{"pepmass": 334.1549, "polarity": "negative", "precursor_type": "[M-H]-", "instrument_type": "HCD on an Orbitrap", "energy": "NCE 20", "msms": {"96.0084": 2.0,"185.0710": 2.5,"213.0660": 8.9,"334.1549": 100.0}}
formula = C20H21N3O2
smiles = Cc1ccc(-c2cc(=O)n(CC(=O)Nc3ccc(C)c(C)c3)[nH]2)cc1
name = N-(3,4-DIMETHYLPHENYL)-2-[3-(4-METHYLPHENYL)-5-OXO-2,5-DIHYDRO-1H-PYRAZOL-1-YL]ACETAMIDE
